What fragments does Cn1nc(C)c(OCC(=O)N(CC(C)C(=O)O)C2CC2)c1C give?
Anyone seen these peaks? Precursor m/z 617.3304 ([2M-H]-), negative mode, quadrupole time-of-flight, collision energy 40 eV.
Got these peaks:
peaks = [(222.1247,1.00,"C11H16N3O2-"),(308.1622,0.62,"C15H22N3O4-"),(142.0879,0.29,"C7H12NO2-"),(125.0714,0.06,"C6H9N2O-"),(164.1202,0.03,"C9H14N3-"),(182.0844,0.03)]
